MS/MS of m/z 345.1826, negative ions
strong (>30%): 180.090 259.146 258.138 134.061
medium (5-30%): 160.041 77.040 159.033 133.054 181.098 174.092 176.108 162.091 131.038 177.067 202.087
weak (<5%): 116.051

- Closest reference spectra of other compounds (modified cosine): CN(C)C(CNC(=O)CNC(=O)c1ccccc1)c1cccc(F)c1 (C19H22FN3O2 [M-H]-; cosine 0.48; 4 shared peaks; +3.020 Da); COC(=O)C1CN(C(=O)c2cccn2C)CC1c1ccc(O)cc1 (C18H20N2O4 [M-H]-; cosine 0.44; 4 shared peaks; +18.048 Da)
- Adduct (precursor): [M-H]-
- What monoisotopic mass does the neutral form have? 346.1893
- Formulas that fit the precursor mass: C19H26N2O4 (+1.8 ppm), C22H25F3 (-2.8 ppm), C13H27N6O3P (+4.8 ppm), C13H28F2N2O6 (-4.8 ppm), C18H29F2O2P (+7.4 ppm); 38 CHNOPSFCl formulas within 10 ppm
- Give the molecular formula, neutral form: C19H26N2O4
- SMILES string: CC(C)N(CC(=O)N1CCCCCC1)C(=O)c1ccc(C(=O)O)cc1
- Which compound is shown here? 4-{[2-(azepan-1-yl)-2-oxoethyl](propan-2-yl)carbamoyl}benzoic acid
- Instrument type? Bruker timsTOF Pro 2
- Energy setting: 40 eV
- CCS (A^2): 187.5
